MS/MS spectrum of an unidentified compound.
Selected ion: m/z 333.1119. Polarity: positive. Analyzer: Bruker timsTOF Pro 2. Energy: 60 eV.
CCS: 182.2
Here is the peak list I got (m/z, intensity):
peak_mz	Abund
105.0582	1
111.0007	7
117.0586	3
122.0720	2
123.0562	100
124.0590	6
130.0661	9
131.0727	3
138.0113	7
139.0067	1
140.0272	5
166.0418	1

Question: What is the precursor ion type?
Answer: [M+H]+
Question: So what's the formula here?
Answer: C16H17ClN4O2
Question: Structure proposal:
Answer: c1cc(N2CCC(NC(=O)c3cc(C)n(C)n3)C2=O)ccc1Cl
